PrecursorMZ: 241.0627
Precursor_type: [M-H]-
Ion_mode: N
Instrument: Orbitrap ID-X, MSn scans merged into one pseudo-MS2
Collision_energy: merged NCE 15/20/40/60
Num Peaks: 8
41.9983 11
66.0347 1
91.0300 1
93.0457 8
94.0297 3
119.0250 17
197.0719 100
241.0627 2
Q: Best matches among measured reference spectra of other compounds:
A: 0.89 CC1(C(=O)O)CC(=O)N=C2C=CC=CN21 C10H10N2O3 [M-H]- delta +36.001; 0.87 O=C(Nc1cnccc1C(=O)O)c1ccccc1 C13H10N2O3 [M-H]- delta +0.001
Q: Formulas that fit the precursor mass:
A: C6H16ClN4O2P (+0.2 ppm), C10H11FN2O4 (-1.3 ppm), C5H12ClFN6O2 (+2.3 ppm), C13H10N2O3 (+3.4 ppm); 10 CHNOPSFCl formulas within 5 ppm
Q: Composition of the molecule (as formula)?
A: C13H10N2O3
Q: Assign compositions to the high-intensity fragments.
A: 197.0719 C12H9N2O-, 119.0250 C6H3N2O-, 41.9983 CNO-
Q: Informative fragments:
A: 41.9983 = cyanate
Q: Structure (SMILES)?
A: c1(NC(=O)c2ccccc2C(=O)O)ccccn1
